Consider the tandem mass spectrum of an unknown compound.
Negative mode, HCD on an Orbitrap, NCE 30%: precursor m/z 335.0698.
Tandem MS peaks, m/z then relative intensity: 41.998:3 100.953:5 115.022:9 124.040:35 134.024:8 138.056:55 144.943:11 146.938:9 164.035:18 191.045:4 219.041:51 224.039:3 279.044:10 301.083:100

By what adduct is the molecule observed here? [M-H]-. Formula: C15H16N2O5S. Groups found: amide; imide; thioether; benzene ring. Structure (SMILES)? CC1SC(C)C(=O)N(CC(=O)Nc2ccc3c(c2)OCO3)C1=O.
